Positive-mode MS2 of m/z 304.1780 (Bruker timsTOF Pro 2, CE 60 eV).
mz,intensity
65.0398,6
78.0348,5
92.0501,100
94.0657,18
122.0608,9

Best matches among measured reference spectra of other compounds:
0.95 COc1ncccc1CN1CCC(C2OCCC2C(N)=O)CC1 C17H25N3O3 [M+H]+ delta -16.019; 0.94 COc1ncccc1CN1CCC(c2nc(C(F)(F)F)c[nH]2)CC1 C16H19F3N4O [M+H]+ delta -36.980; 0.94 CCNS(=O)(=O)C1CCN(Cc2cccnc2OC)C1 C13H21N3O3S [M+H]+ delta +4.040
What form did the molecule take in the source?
[M+H]+
Possible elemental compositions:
C10H24F3N5S (+0.9 ppm), C15H21N5O2 (+4.0 ppm), C14H25NO6 (+8.4 ppm); 16 CHNOPSFCl formulas within 10 ppm
Assigned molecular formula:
C15H21N5O2
Which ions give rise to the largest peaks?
122.0608 C7H8NO+, 94.0657 C6H8N+, 92.0501 C6H6N+, 78.0348 C5H4N+, 65.0398 C5H5+
Functional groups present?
alcohol, methoxy, tertiary amine, pyridine, piperidine
Can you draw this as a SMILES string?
COc1ncccc1CN1CCCC(O)(Cn2ccnn2)C1
